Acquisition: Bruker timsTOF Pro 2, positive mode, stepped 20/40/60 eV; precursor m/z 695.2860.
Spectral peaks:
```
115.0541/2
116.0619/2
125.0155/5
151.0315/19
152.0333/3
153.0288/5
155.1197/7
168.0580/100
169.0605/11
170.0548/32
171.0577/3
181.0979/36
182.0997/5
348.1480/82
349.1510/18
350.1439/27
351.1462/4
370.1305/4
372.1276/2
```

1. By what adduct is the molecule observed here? [2M+H]+
2. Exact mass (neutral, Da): 347.1401
3. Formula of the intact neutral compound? C18H22ClN3O2
4. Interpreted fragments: 348.1480 C18H23ClN3O2+; 181.0979 C9H13N2O2+; 168.0580 C9H11ClN+; 155.1197 C8H15N2O+; 151.0315 C9H8Cl+
5. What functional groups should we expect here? urea, benzene ring, aryl chloride
6. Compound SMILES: Cc1noc(C)c1CCCNC(=O)NC1CC1c1cccc(Cl)c1
7. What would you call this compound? 3-[2-(3-chlorophenyl)cyclopropyl]-1-[3-(3,5-dimethyl-1,2-oxazol-4-yl)propyl]urea
